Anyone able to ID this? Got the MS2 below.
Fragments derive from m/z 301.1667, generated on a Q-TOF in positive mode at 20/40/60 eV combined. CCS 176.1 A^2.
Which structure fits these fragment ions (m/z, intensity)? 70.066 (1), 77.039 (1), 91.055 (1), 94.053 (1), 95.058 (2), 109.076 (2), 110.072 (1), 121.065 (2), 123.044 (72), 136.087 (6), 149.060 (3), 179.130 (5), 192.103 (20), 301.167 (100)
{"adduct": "[M+H]+", "neutral_mass": "300.1586", "precursor_ion": "C16H21N4O2+", "fragments": "192.103 C11H14NO2+; 136.087 C7H10N3+; 123.044 C7H7O2+", "formula": "C16H20N4O2", "rdbe": "9", "groups": "amide; aniline nitrogen; piperazine; furan; pyrimidine", "smiles": "Cc1nccc(N2CCN(C(=O)c3c(C)coc3C)CC2)n1"}
